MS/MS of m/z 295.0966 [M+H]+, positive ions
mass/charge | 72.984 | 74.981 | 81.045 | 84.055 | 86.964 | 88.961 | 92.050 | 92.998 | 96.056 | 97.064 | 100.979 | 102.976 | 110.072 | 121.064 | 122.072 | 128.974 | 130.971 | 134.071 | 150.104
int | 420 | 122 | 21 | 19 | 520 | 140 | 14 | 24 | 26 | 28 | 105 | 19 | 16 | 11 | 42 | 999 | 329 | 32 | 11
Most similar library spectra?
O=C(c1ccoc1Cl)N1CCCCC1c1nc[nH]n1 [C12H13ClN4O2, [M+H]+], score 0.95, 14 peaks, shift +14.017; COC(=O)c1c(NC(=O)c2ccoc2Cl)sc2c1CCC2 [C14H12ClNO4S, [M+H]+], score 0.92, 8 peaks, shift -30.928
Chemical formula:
C13H15ClN4O2
Give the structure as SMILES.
Cc1nc(C2CCCCN2C(=O)c2ccoc2Cl)n[nH]1
What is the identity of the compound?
1-(2-chlorofuran-3-carbonyl)-2-(5-methyl-1H-1,2,4-triazol-3-yl)piperidine
MS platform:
Bruker timsTOF Pro 2
Which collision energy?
60 eV
Collision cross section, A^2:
163.9
